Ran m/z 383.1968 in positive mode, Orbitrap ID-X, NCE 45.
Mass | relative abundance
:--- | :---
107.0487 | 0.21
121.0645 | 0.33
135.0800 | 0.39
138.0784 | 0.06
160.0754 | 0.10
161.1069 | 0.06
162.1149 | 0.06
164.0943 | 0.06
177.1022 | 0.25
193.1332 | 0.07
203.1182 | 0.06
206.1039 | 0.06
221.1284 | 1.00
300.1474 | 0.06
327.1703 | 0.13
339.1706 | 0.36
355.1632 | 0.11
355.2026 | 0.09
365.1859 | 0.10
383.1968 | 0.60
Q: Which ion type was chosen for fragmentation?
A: [M+H]+
Q: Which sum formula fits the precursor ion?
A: C22H27N2O4+
Q: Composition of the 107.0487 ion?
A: C7H7O+
Q: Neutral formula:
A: C22H26N2O4
Q: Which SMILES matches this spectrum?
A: CCOc1ccc(CC(=O)Nc2ccc(N3CCCCC3=O)c(OC)c2)cc1
